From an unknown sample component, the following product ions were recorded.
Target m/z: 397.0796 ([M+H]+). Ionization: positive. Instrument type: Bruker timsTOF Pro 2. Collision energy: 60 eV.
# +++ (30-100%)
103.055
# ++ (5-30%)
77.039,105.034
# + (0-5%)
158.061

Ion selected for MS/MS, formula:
C19H17N4O2S2+
Diagnostic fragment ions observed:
77.039 = phenyl
What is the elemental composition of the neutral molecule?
C19H16N4O2S2
Index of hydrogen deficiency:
14
Inferred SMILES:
COc1ccccc1Nc1nnc(SCc2ncc(-c3ccccc3)o2)s1
